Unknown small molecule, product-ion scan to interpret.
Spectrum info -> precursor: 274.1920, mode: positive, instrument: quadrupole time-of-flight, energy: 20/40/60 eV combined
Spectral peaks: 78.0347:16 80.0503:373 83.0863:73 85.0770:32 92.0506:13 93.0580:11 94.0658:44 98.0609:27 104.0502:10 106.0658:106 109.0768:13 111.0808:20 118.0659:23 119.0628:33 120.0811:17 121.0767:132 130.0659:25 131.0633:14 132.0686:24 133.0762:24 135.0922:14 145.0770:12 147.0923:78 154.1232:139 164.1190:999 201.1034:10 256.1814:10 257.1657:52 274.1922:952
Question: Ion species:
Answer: [M+H]+
Question: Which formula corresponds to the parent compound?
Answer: C16H23N3O
Question: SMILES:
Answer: CC1(C)CC(C(=O)N2CCNC(c3cccnc3)C2)C1
